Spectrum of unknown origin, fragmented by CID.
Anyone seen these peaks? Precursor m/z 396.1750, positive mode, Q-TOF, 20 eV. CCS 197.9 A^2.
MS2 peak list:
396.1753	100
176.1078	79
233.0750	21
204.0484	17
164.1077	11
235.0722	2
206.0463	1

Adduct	[M+H]+
Precursor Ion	C22H26N3O2S+
Fragments	233.0750 C12H13N2OS+, 204.0484 C11H10NOS+, 176.1078 C11H14NO+
Formula	C22H25N3O2S
Smiles	c1cccc(CNC(=O)c2sc3nc(C)cc(C)c3c2C)c1N1CCOCC1
